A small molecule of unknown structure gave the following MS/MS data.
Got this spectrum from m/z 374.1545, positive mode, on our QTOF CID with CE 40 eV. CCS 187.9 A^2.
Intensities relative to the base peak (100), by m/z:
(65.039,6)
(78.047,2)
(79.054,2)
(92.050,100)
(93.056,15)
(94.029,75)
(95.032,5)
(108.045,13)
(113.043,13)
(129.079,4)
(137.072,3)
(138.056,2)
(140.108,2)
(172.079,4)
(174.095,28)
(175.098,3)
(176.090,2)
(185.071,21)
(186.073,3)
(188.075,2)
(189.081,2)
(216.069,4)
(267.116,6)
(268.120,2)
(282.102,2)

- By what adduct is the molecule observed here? [M+H]+
- So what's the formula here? C19H23N3O3S
- Annotated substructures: amide, benzene ring, morpholine
- Inferred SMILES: c1cccc(N=S2(=O)CCC3(CC2)CN(C(=O)c2cc[nH]c2)CCO3)c1
- Record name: 9-(phenylimino)-4-(1H-pyrrole-3-carbonyl)-1-oxa-9lambda6-thia-4-azaspiro[5.5]undecan-9-one
